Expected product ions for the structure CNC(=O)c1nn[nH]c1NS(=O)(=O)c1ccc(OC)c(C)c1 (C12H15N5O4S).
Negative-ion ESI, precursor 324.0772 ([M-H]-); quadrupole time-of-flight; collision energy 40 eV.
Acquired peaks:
| Product m/z | int [%] |
| ---: | ---: |
| 106.042 | 13 |
| 118.043 | 6 |
| 121.066 | 43 |
| 122.038 | 20 |
| 123.031 | 6 |
| 170.004 | 28 |
| 185.027 | 100 |
| 188.070 | 19 |
CCS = 175.1
